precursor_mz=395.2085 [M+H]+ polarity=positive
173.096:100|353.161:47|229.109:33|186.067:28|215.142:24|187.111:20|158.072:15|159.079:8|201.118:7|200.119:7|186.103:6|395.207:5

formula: C22H26N4O3
neutral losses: C3H6 (propene) to 353.161
groups: amide; methoxy; benzene ring; pyridine; pyrazole
name: 6-cyclopropyl-N-[2-(4-methoxyphenoxy)ethyl]-1-(propan-2-yl)-1H-pyrazolo[3,4-b]pyridine-4-carboxamide
smiles: COc1ccc(OCCNC(=O)c2cc(C3CC3)nc3c2cnn3C(C)C)cc1
instrument: Bruker timsTOF Pro 2
collision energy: 40 eV
ccs: 196.7
